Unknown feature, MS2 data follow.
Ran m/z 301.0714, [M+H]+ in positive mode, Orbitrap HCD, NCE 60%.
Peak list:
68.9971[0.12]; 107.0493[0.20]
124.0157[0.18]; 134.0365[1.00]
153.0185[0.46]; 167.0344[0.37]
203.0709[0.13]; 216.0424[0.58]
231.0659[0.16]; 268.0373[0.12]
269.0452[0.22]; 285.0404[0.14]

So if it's [M+H]+, the molecule itself is 301.0714 - 1.0073 = 300.0641 Da.
Filtering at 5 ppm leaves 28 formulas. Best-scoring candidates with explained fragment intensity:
C9H12N6O4S +0.2 ppm, 100%
C13H13FO7 -1.4 ppm, 67%
C8H14ClFN4O5 +1.5 ppm, 56%
C16H12O6 +2.5 ppm, 100%
C14H14F2O3S +3.2 ppm, 100%
Fragment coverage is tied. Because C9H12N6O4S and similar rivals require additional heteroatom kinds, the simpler C16H12O6 is chosen (+2.5 ppm; RDBE 11).
The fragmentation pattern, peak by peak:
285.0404 C15H9O6+, loss of CH4
269.0452 C15H9O5+, loss of methanol (CH4O)
268.0373 C15H8O5+, loss of CH5O
153.0185 C7H5O4+, loss of C9H8O2; flavonoid A-ring RDA ion (1,3A+)
134.0365 C8H6O2+, loss of C8H7O4
Each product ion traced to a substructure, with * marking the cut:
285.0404 *Oc1cc(O)cc2occ(-c3ccc(O)cc3O)c(=O)c12
269.0452 *c1cc(O)cc2occ(-c3ccc(O)cc3O)c(=O)c12
268.0373 *c1cc(O)cc2occ(-c3ccc(O)cc3O)c(=O)c12
Biosynthetic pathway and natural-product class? Shikimates and Phenylpropanoids / Isoflavonoids / Isoflavones
The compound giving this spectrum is Barpisoflavone A, C16H12O6, SMILES c1cc(O)cc(O)c1-c1coc2cc(O)cc(OC)c2c1=O.
